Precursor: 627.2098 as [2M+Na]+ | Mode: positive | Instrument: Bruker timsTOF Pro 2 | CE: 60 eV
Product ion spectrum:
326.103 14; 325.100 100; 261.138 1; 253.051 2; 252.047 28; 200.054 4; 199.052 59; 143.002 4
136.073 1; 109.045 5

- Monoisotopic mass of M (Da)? 302.1100
- Empirical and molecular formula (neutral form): C13H19FN2O3S
- Annotated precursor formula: C26H38F2N4NaO6S2+
- For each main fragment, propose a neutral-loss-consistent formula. 252.047 C10H12FNNaO2S+; 109.045 C7H6F+
- Compound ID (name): 2-[(4-fluorophenyl)methanesulfonamido]-N,N,2-trimethylpropanamide
- Structural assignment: CN(C)C(=O)C(C)(C)NS(=O)(=O)Cc1ccc(F)cc1
